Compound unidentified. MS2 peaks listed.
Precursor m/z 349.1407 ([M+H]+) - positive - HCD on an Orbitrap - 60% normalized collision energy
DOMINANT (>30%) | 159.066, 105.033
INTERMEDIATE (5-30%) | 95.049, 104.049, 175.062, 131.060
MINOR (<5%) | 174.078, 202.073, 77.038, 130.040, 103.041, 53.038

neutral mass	348.1335
formula	C18H16N6O2
groups	amide; benzene ring
smiles	C(=O)(NC(C)c1nc(-c2ccc3c(c2)nnn3C)no1)c1ccccc1
